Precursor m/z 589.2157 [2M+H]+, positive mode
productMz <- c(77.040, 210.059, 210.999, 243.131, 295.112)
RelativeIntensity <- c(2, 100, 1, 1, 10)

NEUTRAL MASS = 294.1038
FORMULA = C14H18N2O3S
FRAGMENTS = 210.059 C10H12NO2S+
SMILES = O=C(NC1CC1)C1CCCN1S(=O)(=O)c1ccccc1
NAME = 1-(benzenesulfonyl)-N-cyclopropylpyrrolidine-2-carboxamide
INSTRUMENT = Bruker timsTOF Pro 2
COLLISION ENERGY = 40 eV
CCS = 228.4
